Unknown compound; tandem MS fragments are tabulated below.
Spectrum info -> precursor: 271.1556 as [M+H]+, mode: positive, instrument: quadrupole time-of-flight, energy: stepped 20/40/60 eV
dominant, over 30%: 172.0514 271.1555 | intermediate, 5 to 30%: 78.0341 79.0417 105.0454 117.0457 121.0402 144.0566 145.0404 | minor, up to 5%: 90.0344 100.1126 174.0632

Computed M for [M+H]+: 271.1556 - 1.0073 = 270.1483
Tolerance 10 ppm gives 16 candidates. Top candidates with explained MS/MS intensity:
C7H20ClFN8 -0.1 ppm, 73%
C15H18N4O +1.0 ppm, 98%
C12H19FN4O2 -3.3 ppm, 24%
C7H22N6O3S +3.4 ppm, 68%
C8H15FN10 +6.7 ppm, 28%
The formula C15H18N4O best accounts for the observed fragments, at +1.0 ppm and RDBE 9.
Fragment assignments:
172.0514 C9H6N3O+, loss of C6H13N
145.0404 C8H5N2O+, loss of C7H14N2
144.0566 C8H6N3+, loss of C7H13NO
121.0402 C6H5N2O+, loss of C9H14N2
90.0344 C6H4N+, loss of C9H15N3O
79.0417 C5H5N+, loss of C10H14N3O
78.0341 C5H4N+, loss of C10H15N3O
Bond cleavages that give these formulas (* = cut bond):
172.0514 *C(=O)c1cnn(-c2cccnc2)c1
144.0566 *c1cnn(-c2cccnc2)c1
79.0417 *c1cccnc1
78.0341 *c1cccnc1
Note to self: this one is C1CC(C)CCN1C(=O)c1cnn(-c2cccnc2)c1, C15H18N4O.
